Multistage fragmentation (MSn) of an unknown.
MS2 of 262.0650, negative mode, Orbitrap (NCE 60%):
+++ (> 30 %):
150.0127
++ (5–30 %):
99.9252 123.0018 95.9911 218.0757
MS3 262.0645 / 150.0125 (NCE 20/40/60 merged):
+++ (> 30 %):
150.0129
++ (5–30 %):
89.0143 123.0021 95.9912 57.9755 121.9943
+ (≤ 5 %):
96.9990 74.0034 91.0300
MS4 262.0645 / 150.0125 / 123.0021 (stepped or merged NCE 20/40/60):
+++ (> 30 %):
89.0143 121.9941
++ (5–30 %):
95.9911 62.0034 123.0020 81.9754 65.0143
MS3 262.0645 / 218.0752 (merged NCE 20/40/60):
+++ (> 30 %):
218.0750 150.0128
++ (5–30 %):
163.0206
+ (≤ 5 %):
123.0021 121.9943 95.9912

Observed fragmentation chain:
C12H12N3O2S-, minus C6H8O2 gives C6H4N3S-, minus CHN gives C5H3N2S-
C12H12N3O2S-, minus CO2 gives C11H12N3S-
ADDUCT: [M-H]-
FORMULA: C12H13N3O2S
SMILES: C(=O)(O)C1CCCN(c2ncnc3sccc23)C1
